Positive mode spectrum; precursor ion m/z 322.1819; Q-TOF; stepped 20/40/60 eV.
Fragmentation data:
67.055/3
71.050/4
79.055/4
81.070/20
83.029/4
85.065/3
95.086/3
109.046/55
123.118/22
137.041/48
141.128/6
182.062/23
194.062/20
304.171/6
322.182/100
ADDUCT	[M+H]+
NEUTRAL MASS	321.1740
PRECURSOR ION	C18H25FNO3+
FORMULA	C18H24FNO3
GROUPS	amide, benzene ring, aryl fluoride
NAME	5-fluoro-N-[2-methyl-2-(oxan-2-yl)propyl]-2,3-dihydro-1-benzofuran-2-carboxamide
SMILES	CC(C)(CNC(=O)C1Cc2cc(F)ccc2O1)C1CCCCO1
